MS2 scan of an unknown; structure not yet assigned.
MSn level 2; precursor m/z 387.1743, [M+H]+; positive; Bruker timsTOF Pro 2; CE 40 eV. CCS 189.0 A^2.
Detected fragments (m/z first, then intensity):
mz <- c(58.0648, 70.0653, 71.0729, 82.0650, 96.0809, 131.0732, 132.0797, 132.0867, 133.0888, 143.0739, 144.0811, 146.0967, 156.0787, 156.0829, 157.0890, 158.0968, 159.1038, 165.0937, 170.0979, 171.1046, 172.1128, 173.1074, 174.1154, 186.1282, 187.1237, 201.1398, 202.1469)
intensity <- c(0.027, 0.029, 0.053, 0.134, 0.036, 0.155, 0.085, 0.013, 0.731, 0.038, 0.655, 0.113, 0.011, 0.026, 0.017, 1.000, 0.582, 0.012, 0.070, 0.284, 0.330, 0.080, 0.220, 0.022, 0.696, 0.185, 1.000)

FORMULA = C21H26N2O3S
SMILES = c1(S(=O)(=O)N2c3ccc(C)cc3C3CN(C)CCC32)cc(C)ccc1OC
NAME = 5-(2-methoxy-5-methylbenzenesulfonyl)-2,8-dimethyl-1H,2H,3H,4H,4aH,5H,9bH-pyrido[4,3-b]indole
